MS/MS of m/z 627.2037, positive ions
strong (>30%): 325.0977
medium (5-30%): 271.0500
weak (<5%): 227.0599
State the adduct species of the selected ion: [2M+Na]+. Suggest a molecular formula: C16H15FN2O3. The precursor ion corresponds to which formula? C32H30F2N4NaO6+. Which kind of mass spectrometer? Bruker timsTOF Pro 2. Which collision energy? stepped 20/40/60 eV. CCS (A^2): 261.2.
